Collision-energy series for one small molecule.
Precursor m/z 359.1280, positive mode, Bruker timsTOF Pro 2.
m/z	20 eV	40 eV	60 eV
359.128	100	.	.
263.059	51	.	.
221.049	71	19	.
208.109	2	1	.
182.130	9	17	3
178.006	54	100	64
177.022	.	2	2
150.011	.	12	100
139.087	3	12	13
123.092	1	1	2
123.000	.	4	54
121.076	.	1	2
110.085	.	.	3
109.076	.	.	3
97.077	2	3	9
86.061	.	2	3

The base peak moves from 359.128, C18H20ClN4O2+, at the lowest energy to 150.011, C8H5ClN+, at the highest.
Precursor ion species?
[M+H]+
Major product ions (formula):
263.059 C13H12ClN2O2+; 221.049 C11H10ClN2O+; 182.130 C9H16N3O+; 178.006 C9H5ClNO+; 150.011 C8H5ClN+; 139.087 C7H11N2O+
Formula:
C18H19ClN4O2
Structure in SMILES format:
Cc1n[nH]c(C)c1C1COCCN1C(=O)c1[nH]c2ccccc2c1Cl
Can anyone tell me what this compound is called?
3-chloro-2-[3-(3,5-dimethyl-1H-pyrazol-4-yl)morpholine-4-carbonyl]-1H-indole
